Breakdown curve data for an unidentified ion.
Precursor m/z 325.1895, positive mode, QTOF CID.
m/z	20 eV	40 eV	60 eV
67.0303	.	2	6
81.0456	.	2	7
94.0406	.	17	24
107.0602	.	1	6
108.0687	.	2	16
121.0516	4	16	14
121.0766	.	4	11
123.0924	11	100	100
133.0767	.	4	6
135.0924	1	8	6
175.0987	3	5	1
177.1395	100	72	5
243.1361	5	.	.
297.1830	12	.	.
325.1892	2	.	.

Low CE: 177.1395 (C11H17N2+) most intense. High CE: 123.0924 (C7H11N2+) most intense.
{"adduct": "[M+H]+", "fragments": "177.1395 C11H17N2+, 123.0924 C7H11N2+, 121.0766 C7H9N2+, 108.0687 C6H8N2+", "formula": "C16H20N8", "smiles": "CC1(C)CN(c2nccn3nnnc23)C1c1nccn1CC1CC1", "name": "1-(cyclopropylmethyl)-2-(3,3-dimethyl-1-{[1,2,3,4]tetrazolo[1,5-a]pyrazin-8-yl}azetidin-2-yl)-1H-imidazole"}
